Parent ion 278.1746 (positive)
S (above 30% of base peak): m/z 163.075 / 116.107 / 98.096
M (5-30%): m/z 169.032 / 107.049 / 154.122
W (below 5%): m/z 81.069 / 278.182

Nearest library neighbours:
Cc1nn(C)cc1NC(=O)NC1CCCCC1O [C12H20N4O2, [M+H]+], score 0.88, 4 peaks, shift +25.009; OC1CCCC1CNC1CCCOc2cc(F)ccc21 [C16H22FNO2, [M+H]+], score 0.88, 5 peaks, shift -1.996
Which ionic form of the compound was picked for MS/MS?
[M+H]+
Which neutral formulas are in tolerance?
C14H25F2NS (-0.9 ppm), C16H23NO3 (-1.7 ppm), C9H20FN7O2 (+3.9 ppm), C9H23N7OS (-4.2 ppm); 6 CHNOPSFCl formulas within 5 ppm
Proposed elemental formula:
C16H23NO3
In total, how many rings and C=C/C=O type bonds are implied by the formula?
6
Q: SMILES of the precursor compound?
OC1CCCCC1NC(=O)c1ccc(C(C)C)cc1O
MS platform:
Orbitrap ID-X
CE:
NCE 30
